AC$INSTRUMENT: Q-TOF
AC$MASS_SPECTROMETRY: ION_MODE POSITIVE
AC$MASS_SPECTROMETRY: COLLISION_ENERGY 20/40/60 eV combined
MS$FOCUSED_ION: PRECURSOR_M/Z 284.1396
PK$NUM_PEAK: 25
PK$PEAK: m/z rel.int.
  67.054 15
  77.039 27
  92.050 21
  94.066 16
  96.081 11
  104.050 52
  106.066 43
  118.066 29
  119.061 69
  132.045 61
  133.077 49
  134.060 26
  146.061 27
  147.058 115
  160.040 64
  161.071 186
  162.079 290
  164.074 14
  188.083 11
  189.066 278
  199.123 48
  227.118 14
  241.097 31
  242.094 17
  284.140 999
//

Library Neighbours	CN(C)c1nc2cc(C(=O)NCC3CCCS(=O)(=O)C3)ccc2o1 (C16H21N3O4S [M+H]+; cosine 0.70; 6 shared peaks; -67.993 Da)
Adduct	[M+H]+
Neutral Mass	283.1321
Candidate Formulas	C16H17N3O2 (+0.9 ppm), C9H17N9S (-1.6 ppm), C11H17F4N3O (+5.5 ppm), C15H22ClNO2 (-5.6 ppm); 22 CHNOPSFCl formulas within 10 ppm
Formula	C16H17N3O2
Smiles	CN1Cc2c(NC(=O)C3(C#N)CCCC3)cccc2C1=O
